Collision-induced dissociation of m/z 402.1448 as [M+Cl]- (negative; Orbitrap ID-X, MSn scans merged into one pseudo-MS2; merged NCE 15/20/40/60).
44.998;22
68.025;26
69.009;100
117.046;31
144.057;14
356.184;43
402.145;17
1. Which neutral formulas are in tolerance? C18H21N7O2 (-0.7 ppm), C15H30NO7P (-1.6 ppm), C17H31ClFNO2S (+1.6 ppm), C12H26ClF4N5O (-2.2 ppm); 29 CHNOPSFCl formulas within 5 ppm
2. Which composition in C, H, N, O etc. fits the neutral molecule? C18H21N7O2
3. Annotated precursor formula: C18H21ClN7O2-
4. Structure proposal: n1ocnc1CN1CCCC(CNC(=O)c2cccc(-n3cncn3)c2)C1
